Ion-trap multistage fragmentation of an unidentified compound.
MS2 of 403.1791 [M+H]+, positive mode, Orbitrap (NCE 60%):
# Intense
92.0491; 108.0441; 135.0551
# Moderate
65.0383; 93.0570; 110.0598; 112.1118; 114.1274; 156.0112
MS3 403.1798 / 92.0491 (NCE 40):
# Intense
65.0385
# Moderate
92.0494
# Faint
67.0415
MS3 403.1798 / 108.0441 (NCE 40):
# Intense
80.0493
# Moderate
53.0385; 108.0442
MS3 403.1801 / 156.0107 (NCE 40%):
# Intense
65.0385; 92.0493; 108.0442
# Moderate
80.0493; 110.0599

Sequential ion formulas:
C20H27N4O3S+, minus C14H21N3O3S gives C6H6N+
C20H27N4O3S+, minus C14H21N3O gives C6H6NO2S+
Formula	C20H26N4O3S
Smiles	CC1CC(C)CN(S(=O)(=O)c2ccc(NC(=O)NCc3cccnc3)cc2)C1
